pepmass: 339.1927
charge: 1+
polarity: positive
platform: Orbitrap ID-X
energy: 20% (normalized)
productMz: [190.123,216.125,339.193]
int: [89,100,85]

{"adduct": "[M+H]+", "formula": "C18H22N6O", "smiles": "COc1cccc(N2CCCC(Nc3ncnc4c3cnn4C)C2)c1"}
